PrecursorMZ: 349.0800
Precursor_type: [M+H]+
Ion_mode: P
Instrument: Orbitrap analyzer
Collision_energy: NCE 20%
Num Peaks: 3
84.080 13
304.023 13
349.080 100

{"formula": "C14H21ClN2O2S2", "precursor_ion": "C14H22ClN2O2S2+", "fragments": "304.023 C12H15ClNO2S2+; 84.080 C5H10N+", "smiles": "CN(C)CC1CSCCCN1S(=O)(=O)c1cccc(Cl)c1"}
